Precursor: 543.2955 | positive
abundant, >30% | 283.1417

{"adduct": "[2M+Na]+", "formula": "C15H20N2O2", "rdbe": "7", "instrument": "Bruker timsTOF Pro 2", "collision_energy": "40 eV", "ccs": "242.5"}
